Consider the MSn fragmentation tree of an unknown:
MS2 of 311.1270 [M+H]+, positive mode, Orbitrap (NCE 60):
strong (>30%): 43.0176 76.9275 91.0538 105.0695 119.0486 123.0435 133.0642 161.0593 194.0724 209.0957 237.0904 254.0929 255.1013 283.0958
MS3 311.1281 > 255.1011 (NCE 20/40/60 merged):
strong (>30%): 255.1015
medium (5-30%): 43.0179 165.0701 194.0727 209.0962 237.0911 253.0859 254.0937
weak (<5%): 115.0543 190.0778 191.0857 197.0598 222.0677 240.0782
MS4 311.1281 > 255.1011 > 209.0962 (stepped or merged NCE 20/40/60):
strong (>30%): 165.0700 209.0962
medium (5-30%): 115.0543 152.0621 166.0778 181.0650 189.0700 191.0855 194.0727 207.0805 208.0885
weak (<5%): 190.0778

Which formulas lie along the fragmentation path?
C19H19O4+ -(C3H4O)-> C16H15O3+ -(CH2O2)-> C15H13O+
{"formula": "C19H18O4", "class": "Cycloheptafurans", "smiles": "c1c(-c2ccc(O)cc2)cc(=O)c2c(C)oc(C)c2c1OCC"}
